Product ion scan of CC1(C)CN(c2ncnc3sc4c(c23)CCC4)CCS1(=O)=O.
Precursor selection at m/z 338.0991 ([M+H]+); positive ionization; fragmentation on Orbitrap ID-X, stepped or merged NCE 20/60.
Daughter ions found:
INTENSE (>30%): 338.0988, 204.0587 | MODERATE (5-30%): 274.1371, 258.1057, 246.1058, 245.0979, 244.0900, 230.0744, 229.0790, 219.0949, 218.0745, 216.0588, 192.0587, 191.0633, 190.0428, 177.0478
